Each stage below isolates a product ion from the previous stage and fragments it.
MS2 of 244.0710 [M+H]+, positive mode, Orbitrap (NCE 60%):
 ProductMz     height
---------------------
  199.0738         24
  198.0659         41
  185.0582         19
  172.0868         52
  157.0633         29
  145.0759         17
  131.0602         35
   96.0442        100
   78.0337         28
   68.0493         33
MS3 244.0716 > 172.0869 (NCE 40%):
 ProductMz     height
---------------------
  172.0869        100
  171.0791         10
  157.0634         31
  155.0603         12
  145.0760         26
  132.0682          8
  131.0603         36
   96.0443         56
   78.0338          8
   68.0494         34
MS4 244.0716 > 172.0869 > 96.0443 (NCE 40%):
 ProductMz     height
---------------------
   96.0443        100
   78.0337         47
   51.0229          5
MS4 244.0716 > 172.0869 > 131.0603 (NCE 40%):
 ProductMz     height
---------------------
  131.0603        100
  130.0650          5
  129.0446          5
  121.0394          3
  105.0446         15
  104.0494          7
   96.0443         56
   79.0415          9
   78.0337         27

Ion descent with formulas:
C12H10N3O3+ -(C2O3)-> C10H10N3+ -(C2H3N)-> C8H7N2+
Which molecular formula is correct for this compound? C12H9N3O3. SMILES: Cn1c(C(=O)O)cc2c(=O)n3ccccc3nc21.
